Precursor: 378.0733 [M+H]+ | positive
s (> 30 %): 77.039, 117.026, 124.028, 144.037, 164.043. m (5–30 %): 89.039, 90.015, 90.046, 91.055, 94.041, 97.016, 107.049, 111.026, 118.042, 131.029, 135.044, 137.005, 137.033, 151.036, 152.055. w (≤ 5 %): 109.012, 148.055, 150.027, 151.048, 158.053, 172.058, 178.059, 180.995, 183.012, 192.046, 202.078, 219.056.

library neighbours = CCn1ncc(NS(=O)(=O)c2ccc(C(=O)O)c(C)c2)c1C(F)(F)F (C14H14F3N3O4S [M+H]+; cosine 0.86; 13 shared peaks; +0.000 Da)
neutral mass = 377.0657
candidate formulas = C12H17ClFN7S2 (+0.2 ppm), C14H14F3N3O4S (+0.8 ppm), C10H13F5N5O3P (-4.2 ppm); 155 CHNOPSFCl formulas within 10 ppm
formula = C14H14F3N3O4S
diagnostic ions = 77.039 = phenyl
smiles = CCn1ncc(NS(=O)(=O)c2ccc(C(=O)O)cc2C)c1C(F)(F)F
instrument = Bruker timsTOF Pro 2
collision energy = 60 eV
ccs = 183.0
